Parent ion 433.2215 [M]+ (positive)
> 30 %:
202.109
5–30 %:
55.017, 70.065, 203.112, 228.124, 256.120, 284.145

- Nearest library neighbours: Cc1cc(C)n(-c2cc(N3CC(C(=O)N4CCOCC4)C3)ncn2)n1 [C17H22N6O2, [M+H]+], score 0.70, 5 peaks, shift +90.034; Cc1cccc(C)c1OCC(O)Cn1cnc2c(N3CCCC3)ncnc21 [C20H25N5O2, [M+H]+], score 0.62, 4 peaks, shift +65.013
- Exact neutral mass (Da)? 433.2226
- Which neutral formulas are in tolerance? C23H27N7O2 (-1.3 ppm), C18H38F2NO4PS (-1.6 ppm), C19H38ClF2NO3S (-2.0 ppm), C20H33F2N3O3S (+2.3 ppm), C21H40NO2PS2 (-4.1 ppm); 59 CHNOPSFCl formulas within 5 ppm
- Best-fit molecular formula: C23H27N7O2
- Precursor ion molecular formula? C23H27N7O2+
- Which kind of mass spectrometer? Orbitrap ID-X
- Energy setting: NCE 45%
